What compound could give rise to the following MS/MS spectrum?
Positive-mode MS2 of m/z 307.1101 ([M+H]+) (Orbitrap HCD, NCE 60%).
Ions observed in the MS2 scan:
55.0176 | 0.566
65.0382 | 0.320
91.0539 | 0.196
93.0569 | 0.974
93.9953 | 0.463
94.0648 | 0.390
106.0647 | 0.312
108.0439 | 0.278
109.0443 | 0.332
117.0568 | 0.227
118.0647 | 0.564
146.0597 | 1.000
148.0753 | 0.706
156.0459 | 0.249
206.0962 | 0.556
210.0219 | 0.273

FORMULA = C15H18N2O3S
GROUPS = amide, sulfonamide, benzene ring
SMILES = CNS(=O)(=O)c1ccc(NC(=O)C2CC3C=CC2C3)cc1
